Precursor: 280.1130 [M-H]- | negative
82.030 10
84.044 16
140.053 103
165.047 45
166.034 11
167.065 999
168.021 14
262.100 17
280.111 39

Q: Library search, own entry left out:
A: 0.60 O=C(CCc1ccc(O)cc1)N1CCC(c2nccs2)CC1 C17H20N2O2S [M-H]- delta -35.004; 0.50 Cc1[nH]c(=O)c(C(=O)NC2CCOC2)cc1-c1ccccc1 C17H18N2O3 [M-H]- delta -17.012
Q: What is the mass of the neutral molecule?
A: 281.1198
Q: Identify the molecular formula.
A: C13H19N3O2S
Q: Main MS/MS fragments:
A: 167.065 C8H11N2S-; 140.053 C7H10NS-
Q: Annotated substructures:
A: alcohol, urea, pyrrolidine, thiazole
Q: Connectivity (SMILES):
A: CC1CCc2nc(NC(=O)N3CCC(O)C3)sc2C1
Q: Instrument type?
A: Bruker timsTOF Pro 2
Q: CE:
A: 40 eV
Q: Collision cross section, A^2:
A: 172.3
